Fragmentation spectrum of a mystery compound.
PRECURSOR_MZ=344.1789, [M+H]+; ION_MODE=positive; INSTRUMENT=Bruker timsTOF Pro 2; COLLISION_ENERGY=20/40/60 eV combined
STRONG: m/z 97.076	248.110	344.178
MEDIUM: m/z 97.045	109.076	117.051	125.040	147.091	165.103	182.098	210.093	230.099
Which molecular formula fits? C16H23F2N3O3
Canonical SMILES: Cc1nn(C)cc1C1OCCC1NC(=O)C(F)(F)C1(O)CCCC1
Best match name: N-[(2R,3S)-2-(1,3-dimethyl-1H-pyrazol-4-yl)oxolan-3-yl]-2,2-difluoro-2-(1-hydroxycyclopentyl)acetamide
